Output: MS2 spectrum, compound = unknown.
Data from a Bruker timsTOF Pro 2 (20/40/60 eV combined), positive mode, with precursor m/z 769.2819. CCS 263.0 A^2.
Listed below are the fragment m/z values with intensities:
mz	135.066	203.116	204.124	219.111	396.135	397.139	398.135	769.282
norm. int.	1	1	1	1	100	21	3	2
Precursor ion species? [2M+Na]+. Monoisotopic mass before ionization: 373.1460. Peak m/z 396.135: C19H23N3NaO3S+. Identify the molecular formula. C19H23N3O3S. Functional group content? amide, sulfonamide, benzene ring, pyridine, pyrrolidine. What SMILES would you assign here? CC(=O)N(CC1CCCN1S(=O)(=O)c1cccc2cnccc12)C1CC1.
